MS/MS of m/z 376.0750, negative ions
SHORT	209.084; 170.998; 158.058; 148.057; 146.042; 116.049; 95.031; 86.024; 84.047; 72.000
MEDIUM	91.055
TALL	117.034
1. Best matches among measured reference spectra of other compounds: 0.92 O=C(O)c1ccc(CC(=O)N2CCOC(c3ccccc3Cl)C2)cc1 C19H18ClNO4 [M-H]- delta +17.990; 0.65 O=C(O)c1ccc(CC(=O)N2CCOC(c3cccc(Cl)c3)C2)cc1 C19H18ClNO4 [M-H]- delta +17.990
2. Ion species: [M-H]-
3. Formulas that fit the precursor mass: C15H15F4N3O2S (+0.4 ppm), C19H17ClFNO4 (-2.0 ppm), C10H19ClF2N5O4P (-2.2 ppm); 146 CHNOPSFCl formulas within 10 ppm
4. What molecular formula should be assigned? C19H17ClFNO4
5. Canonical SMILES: O=C(O)c1ccc(CC(=O)N2CCOC(c3ccc(F)cc3Cl)C2)cc1
6. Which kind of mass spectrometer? Bruker timsTOF Pro 2
7. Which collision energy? 60 eV
8. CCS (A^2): 183.9
